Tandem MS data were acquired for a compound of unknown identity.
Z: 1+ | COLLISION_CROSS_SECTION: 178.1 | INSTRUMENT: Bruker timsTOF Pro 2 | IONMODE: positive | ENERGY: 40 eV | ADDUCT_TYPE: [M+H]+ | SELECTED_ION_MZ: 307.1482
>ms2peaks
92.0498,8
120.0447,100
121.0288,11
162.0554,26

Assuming [M+H]+, what neutral mass results? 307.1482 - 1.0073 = 306.1409 Da.
formula_candidates=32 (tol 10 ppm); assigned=C16H22N2O2S; error=+2.4 ppm; rdbe=7
Proposed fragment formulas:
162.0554 C9H8NO2+, loss of C7H15NS
120.0447 C7H6NO+, loss of C9H17NOS
92.0498 C6H6N+, loss of C10H17NO2S
For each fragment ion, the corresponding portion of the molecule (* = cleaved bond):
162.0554 *C(=O)c1ccc(NC(C)=O)cc1
92.0498 *Nc1ccc(*)cc1
Final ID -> CCSC1CCCC1NC(=O)c1ccc(NC(C)=O)cc1 | C16H22N2O2S
